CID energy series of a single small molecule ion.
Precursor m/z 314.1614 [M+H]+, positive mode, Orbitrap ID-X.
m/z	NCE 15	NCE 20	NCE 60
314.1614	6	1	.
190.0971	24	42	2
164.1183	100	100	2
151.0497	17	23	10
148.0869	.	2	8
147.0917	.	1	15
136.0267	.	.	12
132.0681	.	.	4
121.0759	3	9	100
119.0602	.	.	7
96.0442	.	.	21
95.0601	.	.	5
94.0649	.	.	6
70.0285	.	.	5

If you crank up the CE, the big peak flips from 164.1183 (C9H14N3+) to 121.0759 (C7H9N2+).
FRAGMENTS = 190.0971 C10H12N3O+, 164.1183 C9H14N3+, 151.0497 C7H7N2O2+, 147.0917 C9H11N2+, 136.0267 C6H4N2O2+, 121.0759 C7H9N2+, 96.0442 C5H6NO+
FORMULA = C16H19N5O2
SMILES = COc1ncccc1NC(=O)N1CCN(c2ccccn2)CC1
